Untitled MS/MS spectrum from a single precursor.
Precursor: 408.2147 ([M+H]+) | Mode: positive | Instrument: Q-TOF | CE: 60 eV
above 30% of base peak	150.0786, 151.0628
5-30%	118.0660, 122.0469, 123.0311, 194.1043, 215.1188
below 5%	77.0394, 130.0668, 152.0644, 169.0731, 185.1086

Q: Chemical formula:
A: C21H25N7O2
Q: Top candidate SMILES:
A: Cc1nn(-c2ccccc2)c(C)c1C1COCCN1C(=O)c1nc2n(n1)CCCN2
